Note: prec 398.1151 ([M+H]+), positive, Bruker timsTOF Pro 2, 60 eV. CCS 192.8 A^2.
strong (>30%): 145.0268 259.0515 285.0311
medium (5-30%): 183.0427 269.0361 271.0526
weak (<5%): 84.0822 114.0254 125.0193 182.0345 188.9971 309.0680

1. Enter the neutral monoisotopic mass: 397.1072
2. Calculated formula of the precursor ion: C18H19F3N3O2S+
3. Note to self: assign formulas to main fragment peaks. 285.0311 C12H8F3N2OS+; 269.0361 C12H8F3N2S+; 259.0515 C11H10F3N2S+; 145.0268 C7H4F3+; 125.0193 C7H3F2+
4. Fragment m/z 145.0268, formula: C7H4F3+
5. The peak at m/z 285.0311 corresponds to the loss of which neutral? C6H11NO
6. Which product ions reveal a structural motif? 84.0822 = tetrahydropyridinium (piperidine type)
7. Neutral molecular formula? C18H18F3N3O2S
8. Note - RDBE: 10
9. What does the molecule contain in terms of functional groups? amide; lactam; benzene ring; thiazole; aryl fluoride
10. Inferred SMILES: Cc1nc(NC(=O)C2(C)CCC(=O)NC2)sc1Cc1ccc(F)c(F)c1F
11. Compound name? 3-methyl-N-{4-methyl-5-[(2,3,4-trifluorophenyl)methyl]-1,3-thiazol-2-yl}-6-oxopiperidine-3-carboxamide
